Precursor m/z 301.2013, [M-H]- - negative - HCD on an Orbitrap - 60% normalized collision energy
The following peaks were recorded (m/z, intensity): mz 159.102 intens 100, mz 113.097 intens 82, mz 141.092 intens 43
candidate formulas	C10H23FN10 (-1.8 ppm), C17H31FOS (+2.0 ppm), C16H30O5 (-2.5 ppm); 4 CHNOPSFCl formulas within 5 ppm
formula	C16H30O5
precursor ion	C16H29O5-
smiles	O=C(O)C(C)(C)CCCCOCCCCC(C)(C)C(=O)O
name	Gemcabene
